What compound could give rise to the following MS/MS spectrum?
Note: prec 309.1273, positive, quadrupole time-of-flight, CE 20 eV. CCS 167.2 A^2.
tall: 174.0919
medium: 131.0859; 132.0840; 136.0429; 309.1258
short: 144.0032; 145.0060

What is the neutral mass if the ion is [M+H]+? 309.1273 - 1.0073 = 308.1200 Da.
Elemental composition C15H20N2O3S (+1.8 ppm, RDBE 7), picked from 42 formulas within 10 ppm.
So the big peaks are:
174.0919 C11H12NO+, loss of C4H9NO2S
136.0429 C4H10NO2S+, loss of C11H11NO
131.0859 C10H11+, loss of C5H10N2O3S
Suggested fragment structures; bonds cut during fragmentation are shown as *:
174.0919 *C(=O)N1CCc2ccccc2C1C
136.0429 *N1CCS(=O)(=O)CC1
131.0859 *CCc1ccccc1C(*)C
These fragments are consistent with 4-(1-methyl-1,2,3,4-tetrahydroisoquinoline-2-carbonyl)-1lambda6-thiomorpholine-1,1-dione, C15H20N2O3S (CC1c2ccccc2CCN1C(=O)N1CCS(=O)(=O)CC1).
